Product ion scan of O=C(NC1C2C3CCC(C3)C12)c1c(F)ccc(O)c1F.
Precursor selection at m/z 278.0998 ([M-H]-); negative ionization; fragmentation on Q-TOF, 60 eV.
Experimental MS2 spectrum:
89.003:100[C6HO-] 108.002:19[C6HFO-] 109.010:40[C6H2FO-] 116.014:6 128.009:31[C6H2F2O-] 129.016:24[C6H3F2O-] 136.020:14[C7H3FNO-] 164.015:10[C8H3FNO2-]
CCS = 170.2
